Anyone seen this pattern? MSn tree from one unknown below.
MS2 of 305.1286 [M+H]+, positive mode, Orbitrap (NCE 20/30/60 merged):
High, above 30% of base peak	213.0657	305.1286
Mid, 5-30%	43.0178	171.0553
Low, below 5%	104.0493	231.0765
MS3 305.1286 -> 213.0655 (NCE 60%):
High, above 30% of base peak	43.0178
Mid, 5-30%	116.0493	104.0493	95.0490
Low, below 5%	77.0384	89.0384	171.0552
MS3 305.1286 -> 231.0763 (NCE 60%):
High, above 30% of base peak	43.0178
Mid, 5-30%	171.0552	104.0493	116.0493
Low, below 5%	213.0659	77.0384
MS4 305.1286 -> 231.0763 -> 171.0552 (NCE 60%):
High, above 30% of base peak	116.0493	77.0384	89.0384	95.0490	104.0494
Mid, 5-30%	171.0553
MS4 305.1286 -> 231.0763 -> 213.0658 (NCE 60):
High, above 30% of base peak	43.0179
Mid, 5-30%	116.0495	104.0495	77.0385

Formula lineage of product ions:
C19H17N2O2+ -(C7H8)-> C12H9N2O2+
{"formula": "C19H16N2O2", "smiles": "c1ccccc1-n1cc(C(=O)c2ccc(C)cc2)c(C(C)=O)n1"}
